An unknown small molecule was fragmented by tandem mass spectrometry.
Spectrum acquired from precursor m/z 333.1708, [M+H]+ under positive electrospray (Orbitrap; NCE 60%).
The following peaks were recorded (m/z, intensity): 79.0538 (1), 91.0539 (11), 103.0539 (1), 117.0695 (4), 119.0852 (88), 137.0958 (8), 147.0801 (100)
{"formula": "C20H20N4O", "smiles": "Cc1cc(C)c(C(=O)NCc2nccnc2-c2cccnc2)c(C)c1"}
